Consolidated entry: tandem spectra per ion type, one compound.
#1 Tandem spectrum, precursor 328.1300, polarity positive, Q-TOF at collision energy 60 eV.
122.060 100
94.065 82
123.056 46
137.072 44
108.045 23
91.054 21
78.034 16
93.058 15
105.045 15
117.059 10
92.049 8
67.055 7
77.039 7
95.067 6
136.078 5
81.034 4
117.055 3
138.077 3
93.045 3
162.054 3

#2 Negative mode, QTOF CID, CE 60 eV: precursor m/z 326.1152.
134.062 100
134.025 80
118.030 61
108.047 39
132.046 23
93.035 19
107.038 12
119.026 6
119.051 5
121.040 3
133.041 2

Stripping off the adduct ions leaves 327.1227 from 328.1300 as [M+H]+, 327.1225 from 326.1152 as [M-H]-.
Question: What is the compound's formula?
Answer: C17H17N3O4
Question: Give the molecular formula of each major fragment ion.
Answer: from the [M-H]- precursor, 134.062 C8H8NO-; 134.025 C7H4NO2-; 132.046 C8H6NO-; 118.030 C7H4NO-; 108.047 C6H6NO-
Question: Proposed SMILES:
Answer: COc1ccc(CNC(=O)C(C)n2c(=O)oc3ccccc32)cn1
